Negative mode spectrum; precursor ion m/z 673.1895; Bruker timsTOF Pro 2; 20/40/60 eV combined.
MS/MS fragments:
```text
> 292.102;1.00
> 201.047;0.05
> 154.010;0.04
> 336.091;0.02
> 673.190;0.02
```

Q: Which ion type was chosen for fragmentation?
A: [2M-H]-
Q: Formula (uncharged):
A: C16H19NO5S
Q: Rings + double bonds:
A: 8
Q: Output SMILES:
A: O=C(O)Cc1ccc(S(=O)(=O)NC2C3CC4COC2C4C3)cc1
